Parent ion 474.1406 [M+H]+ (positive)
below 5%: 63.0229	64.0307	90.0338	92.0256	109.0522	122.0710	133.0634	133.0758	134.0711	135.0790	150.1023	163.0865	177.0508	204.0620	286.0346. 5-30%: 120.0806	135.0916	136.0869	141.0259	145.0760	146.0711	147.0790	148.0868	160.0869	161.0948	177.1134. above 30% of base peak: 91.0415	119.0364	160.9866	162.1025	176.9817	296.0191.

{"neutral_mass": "473.1333", "formula": "C22H21F2N5O3S", "smiles": "c1c(S(=O)(=O)Nc2cccc(C(=O)N3CCCC(c4ccnc(N)n4)C3)c2)ccc(F)c1F", "instrument": "Orbitrap ID-X", "collision_energy": "NCE 60%"}
